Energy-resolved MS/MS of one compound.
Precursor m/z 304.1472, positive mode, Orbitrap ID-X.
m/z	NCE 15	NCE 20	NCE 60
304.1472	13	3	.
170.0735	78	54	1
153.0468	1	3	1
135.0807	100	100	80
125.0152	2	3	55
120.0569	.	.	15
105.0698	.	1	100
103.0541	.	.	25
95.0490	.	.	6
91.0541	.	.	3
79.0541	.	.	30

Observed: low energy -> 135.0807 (C9H11O+) base peak; high energy -> 105.0698 (C8H9+) base peak.
- Ion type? [M+H]+
- Which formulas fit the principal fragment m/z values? 170.0735 C9H13ClN+; 135.0807 C9H11O+; 125.0152 C7H6Cl+; 105.0698 C8H9+; 103.0541 C8H7+; 79.0541 C6H7+
- Empirical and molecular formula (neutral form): C18H22ClNO
- Chemical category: Phenylpropylamines
- Translate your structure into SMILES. COc1cccc(C(C)NCCCc2ccccc2Cl)c1
- Exam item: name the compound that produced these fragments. Tecalcet
